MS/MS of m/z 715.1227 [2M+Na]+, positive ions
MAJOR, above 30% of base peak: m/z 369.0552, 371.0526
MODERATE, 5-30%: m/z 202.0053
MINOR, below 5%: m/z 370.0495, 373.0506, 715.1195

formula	C16H15ClN4OS
rdbe	11
smiles	O=C(NCc1cn2ccsc2n1)N1CCc2ccc(Cl)cc2C1
instrument	Bruker timsTOF Pro 2
collision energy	stepped 20/40/60 eV
ccs	240.3
